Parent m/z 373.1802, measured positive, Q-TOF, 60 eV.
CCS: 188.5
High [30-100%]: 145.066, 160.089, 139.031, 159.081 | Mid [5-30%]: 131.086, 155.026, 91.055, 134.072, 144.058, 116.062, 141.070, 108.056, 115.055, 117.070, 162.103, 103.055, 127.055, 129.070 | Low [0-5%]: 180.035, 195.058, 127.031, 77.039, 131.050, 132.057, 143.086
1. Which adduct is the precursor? [M+H]+
2. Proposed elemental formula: C20H25ClN4O
3. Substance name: N-(9-chloro-7-methyl-2,3,4,5-tetrahydro-1-benzoxepin-5-yl)-1-(pyrimidin-2-yl)piperidin-4-amine
4. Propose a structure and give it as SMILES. Cc1cc(Cl)c2c(c1)C(NC1CCN(c3ncccn3)CC1)CCCO2
